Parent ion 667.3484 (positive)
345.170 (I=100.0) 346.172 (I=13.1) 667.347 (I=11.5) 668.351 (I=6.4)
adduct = [2M+Na]+
neutral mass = 322.1794
formula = C19H22N4O
instrument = Bruker timsTOF Pro 2
collision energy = 20 eV
ccs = 256.9
